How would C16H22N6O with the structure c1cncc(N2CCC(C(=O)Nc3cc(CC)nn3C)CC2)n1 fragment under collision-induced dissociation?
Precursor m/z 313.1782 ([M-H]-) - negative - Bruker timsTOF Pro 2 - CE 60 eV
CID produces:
# 30-100%
94.041 [C4H4N3-]; 109.065
# 5-30%
122.073 [C6H8N3-]; 124.088 [C6H10N3-]
Collision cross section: 184.3
